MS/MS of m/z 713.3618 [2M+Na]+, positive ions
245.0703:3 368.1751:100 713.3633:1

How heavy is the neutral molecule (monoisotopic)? 345.1853. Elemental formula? C19H24FN3O2. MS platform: Bruker timsTOF Pro 2. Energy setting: 20/40/60 eV combined. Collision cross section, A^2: 270.7.
